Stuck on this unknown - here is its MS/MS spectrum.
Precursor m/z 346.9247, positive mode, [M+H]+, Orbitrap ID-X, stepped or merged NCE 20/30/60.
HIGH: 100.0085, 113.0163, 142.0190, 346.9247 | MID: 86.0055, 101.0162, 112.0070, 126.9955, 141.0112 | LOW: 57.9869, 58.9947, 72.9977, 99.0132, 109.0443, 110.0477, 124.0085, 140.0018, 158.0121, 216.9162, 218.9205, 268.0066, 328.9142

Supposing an [M+H]+ ion, M works out to 346.9247 - 1.0073 = 345.9174 Da.
The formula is C11H8BrClN2O2S (-1.2 ppm, RDBE 8).
Given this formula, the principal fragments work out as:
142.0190 C5H6N2OS+, loss of C6H3BrClO
141.0112 C5H5N2OS+, loss of C6H4BrClO
126.9955 C4H3N2OS+, loss of C7H6BrClO
113.0163 C4H5N2S+, loss of C7H4BrClO2
101.0162 C3H5N2S+, loss of C8H4BrClO2
100.0085 C3H4N2S+, loss of C8H5BrClO2
86.0055 C3H4NS+, loss of C8H5BrClNO2
Portions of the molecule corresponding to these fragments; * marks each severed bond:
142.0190 *CC(=O)Nc1nccs1
141.0112 *CC(=O)Nc1nccs1
126.9955 *C(=O)Nc1nccs1
101.0162 *Nc1nccs1
The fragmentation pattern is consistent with O=C(COc1ccc(Cl)cc1Br)Nc1nccs1, formula C11H8BrClN2O2S.
